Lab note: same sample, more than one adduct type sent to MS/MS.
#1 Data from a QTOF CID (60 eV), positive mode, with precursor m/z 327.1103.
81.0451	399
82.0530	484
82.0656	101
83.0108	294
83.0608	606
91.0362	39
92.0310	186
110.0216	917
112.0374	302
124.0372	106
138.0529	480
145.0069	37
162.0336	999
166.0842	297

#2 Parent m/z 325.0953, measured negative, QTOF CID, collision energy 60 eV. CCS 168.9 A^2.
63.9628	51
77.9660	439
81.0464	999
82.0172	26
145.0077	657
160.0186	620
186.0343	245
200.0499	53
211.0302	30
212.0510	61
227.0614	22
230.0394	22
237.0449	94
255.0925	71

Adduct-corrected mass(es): 326.1030 from 327.1103 as [M+H]+, 326.1026 from 325.0953 as [M-H]-.
1. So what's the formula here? C11H17F3N4O2S
2. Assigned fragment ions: from the [M-H]- precursor, 186.0343 C6H8N3O2S-, 160.0186 C4H6N3O2S-, 145.0077 C4H5N2O2S-, 81.0464 C4H5N2-, 77.9660 NO2S-
3. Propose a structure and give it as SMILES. Cn1cnc(S(=O)(=O)NC2CCN(CC(F)(F)F)CC2)c1
